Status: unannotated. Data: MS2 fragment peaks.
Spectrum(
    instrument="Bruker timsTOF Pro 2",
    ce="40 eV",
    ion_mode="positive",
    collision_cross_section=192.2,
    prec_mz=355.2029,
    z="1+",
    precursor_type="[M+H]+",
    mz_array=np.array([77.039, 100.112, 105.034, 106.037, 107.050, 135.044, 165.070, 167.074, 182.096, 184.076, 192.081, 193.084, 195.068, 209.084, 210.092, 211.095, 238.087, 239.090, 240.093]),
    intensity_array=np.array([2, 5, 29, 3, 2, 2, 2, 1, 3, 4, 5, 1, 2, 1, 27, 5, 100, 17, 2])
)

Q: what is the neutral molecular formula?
C21H26N2O3
Which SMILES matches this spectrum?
CCN(CC(C)(C)O)C(=O)c1ccc(C)c(NC(=O)c2ccccc2)c1
